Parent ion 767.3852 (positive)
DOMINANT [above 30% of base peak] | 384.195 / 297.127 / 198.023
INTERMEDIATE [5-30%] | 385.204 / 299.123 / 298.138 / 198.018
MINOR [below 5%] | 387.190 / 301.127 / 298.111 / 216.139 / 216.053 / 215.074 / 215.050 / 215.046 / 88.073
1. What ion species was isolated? [2M+H]+
2. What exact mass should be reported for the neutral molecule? 383.1879
3. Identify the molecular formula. C18H29N3O4S
4. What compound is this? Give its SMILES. Cc1ccc(S(N)(=O)=O)cc1C(=O)NCC(CC(C)C)N1CCOCC1
5. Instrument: Bruker timsTOF Pro 2
6. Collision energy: 60 eV
7. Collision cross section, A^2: 269.6
